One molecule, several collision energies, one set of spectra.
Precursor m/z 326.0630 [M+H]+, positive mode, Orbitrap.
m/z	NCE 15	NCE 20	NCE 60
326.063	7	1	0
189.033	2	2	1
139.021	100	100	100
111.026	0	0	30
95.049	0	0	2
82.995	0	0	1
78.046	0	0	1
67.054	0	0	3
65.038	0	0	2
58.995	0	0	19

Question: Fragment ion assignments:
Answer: 139.021 C7H7OS+, 111.026 C6H7S+
Question: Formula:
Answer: C13H15N3O3S2
Question: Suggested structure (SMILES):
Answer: Cc1scc(C(=O)NS(=O)(=O)c2cnc3n2CCC3)c1C
